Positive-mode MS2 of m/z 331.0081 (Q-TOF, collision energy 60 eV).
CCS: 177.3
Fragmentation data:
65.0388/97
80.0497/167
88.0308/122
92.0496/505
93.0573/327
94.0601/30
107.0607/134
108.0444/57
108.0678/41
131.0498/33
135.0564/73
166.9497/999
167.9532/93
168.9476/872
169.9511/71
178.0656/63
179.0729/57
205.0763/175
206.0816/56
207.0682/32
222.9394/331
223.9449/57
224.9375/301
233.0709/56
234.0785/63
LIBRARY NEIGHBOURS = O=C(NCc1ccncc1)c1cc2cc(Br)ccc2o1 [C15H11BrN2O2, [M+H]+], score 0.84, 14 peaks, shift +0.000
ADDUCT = [M+H]+
FORMULA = C15H11BrN2O2
GROUPS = amide, benzene ring, pyridine, furan, aryl bromide
SMILES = O=C(NCc1cccnc1)c1cc2cc(Br)ccc2o1
